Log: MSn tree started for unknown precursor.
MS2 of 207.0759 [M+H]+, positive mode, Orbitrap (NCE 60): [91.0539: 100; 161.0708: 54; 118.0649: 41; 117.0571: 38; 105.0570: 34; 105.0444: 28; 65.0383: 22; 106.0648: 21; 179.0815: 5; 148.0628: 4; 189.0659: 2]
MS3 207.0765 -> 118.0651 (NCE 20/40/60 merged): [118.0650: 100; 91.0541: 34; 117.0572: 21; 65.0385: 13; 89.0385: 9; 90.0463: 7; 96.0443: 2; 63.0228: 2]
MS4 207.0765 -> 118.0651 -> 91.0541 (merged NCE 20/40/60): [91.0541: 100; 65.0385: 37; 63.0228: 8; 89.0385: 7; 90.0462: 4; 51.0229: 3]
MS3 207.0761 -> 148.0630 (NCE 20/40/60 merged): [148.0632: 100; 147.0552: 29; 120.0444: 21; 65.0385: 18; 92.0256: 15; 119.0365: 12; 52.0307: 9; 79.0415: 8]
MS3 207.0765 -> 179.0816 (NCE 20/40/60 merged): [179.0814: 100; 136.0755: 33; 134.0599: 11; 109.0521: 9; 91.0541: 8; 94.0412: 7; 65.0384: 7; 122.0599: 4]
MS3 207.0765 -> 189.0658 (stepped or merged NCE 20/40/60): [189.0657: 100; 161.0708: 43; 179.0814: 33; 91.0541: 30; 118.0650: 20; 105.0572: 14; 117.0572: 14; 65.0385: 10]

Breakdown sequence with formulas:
C10H11N2O3+ -(C2H3NO3)-> C8H8N+ -(CHN)-> C7H7+
C10H11N2O3+ -(C2H3O2)-> C8H8N2O+
C10H11N2O3+ -(CO)-> C9H11N2O2+
C10H11N2O3+ -(H2O)-> C10H9N2O2+
{"formula": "C10H10N2O3", "smiles": "O=C(O)c1cccc(N2CCNC2=O)c1"}
